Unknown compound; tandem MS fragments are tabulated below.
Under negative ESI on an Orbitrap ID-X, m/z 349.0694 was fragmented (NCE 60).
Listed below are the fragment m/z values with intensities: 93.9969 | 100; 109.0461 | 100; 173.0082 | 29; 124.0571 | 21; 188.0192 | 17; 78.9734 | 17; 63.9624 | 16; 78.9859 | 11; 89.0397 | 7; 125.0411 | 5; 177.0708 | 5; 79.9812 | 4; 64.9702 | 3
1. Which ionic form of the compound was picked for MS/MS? [M-H]-
2. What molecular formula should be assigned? C13H19FN2O4S2
3. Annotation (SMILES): Cc1ccc(S(=O)(=O)N2CCCC(NS(C)(=O)=O)C2)cc1F
